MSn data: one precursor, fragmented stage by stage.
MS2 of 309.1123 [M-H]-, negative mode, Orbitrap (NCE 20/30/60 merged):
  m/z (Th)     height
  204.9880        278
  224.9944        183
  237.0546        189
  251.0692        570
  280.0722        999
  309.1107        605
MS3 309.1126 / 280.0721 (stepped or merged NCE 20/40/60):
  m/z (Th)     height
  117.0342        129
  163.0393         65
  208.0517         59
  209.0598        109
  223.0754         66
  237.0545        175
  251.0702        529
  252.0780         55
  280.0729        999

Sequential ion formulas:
C19H17O4-, minus C2H5 gives C17H12O4-
Proposed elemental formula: C19H18O4. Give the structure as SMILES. CCOc1cc(-c2ccc(O)cc2)cc(=O)c2c(C)oc(C)c12.
